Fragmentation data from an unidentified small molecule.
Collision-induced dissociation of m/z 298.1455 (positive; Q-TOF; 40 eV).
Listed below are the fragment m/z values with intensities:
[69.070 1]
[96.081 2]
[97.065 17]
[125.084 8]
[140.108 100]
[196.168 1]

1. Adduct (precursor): [M+Na]+
2. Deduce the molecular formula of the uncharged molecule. C13H25NO3S
3. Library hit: N-tert-butyl-N-(2-methanesulfonylethyl)-2,2-dimethylcyclopropane-1-carboxamide
4. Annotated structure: CC1(C)CC1C(=O)N(CCS(C)(=O)=O)C(C)(C)C
